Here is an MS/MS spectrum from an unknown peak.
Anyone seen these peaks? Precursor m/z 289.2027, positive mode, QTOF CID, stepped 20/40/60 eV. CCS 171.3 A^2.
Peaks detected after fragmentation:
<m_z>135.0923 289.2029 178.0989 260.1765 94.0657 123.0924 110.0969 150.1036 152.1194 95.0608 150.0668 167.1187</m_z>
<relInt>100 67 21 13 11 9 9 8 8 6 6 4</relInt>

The [M+H]+ assignment implies a neutral mass of 289.2027 - 1.0073 = 288.1954 Da.
8 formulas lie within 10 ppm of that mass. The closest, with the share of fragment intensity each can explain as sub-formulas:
C16H24N4O +1.4 ppm, 100%
C13H25FN4O2 -2.5 ppm, 24%
C14H29N2O2P -4.3 ppm, 20%
C9H21FN10 +6.8 ppm, 84%
m/z 178.0989 -> C9H12N3O+ (from C16H24N4O); no match within C9H21FN10.
Formula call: C16H24N4O | +1.4 ppm | RDBE 7
Peak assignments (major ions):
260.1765 C15H22N3O+, loss of CH3N
178.0989 C9H12N3O+, loss of C7H13N
150.1036 C8H12N3+, loss of C8H13NO
135.0923 C8H11N2+, loss of C8H14N2O
123.0924 C7H11N2+, loss of C9H14N2O
110.0969 C7H12N+, loss of C9H13N3O
94.0657 C6H8N+, loss of C10H17N3O
The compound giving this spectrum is N-[(3-cyclopropyl-1-methyl-1H-pyrazol-5-yl)methyl]-2-azaspiro[3.4]octane-1-carboxamide, C16H24N4O, SMILES Cn1nc(C2CC2)cc1CNC(=O)C1NCC12CCCC2.
